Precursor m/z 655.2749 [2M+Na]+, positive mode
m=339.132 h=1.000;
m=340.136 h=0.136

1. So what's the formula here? C17H20N2O4
2. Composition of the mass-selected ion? C34H40N4NaO8+
3. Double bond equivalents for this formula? 9
4. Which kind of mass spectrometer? Bruker timsTOF Pro 2
5. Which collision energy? 60 eV
6. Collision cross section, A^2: 261.4
